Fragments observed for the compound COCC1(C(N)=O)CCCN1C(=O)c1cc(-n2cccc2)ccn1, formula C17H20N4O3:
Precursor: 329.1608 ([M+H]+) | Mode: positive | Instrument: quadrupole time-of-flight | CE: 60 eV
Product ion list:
strong (>30%): 143.0610 [C9H7N2+] 116.0502
medium (5-30%): 142.0531 [C9H6N2+] 89.0394 98.0609 [C5H8NO+] 161.0717 [C9H9N2O+]
Collision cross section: 176.8
